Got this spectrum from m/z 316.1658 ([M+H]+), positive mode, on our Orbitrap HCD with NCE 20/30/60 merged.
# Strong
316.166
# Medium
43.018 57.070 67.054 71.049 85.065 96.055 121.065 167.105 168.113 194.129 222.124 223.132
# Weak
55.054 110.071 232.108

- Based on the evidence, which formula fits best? C17H21N3O3
- Key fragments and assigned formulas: 194.129 C10H16N3O+, 85.065 C5H9O+, 43.018 C2H3O+
- Which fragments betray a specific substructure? 57.070 = butyl cation
- What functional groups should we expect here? amide; benzene ring; pyrazole
- Identify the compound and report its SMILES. C(C)(Oc1ccccc1)C(=O)Nc1cnn(CC2CCCO2)c1
